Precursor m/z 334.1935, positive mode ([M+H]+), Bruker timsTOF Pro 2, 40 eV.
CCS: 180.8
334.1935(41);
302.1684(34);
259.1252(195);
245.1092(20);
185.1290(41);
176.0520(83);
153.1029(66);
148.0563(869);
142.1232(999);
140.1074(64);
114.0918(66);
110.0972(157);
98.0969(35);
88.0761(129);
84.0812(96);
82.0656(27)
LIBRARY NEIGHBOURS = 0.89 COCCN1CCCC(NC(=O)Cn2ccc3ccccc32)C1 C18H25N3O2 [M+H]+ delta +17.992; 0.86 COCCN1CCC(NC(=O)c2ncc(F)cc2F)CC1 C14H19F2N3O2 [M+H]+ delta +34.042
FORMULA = C18H24FN3O2
FRAGMENTS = 259.1252 C15H16FN2O+, 148.0563 C9H7FN+, 142.1232 C8H16NO+
GROUPS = amide, methoxy, tertiary amine, benzene ring, indole, piperidine, aryl fluoride
SMILES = C1CN(CCOC)CCC1NC(=O)Cc1c[nH]c2cc(F)ccc12
NAME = 2-(6-fluoro-1H-indol-3-yl)-N-[1-(2-methoxyethyl)piperidin-4-yl]acetamide
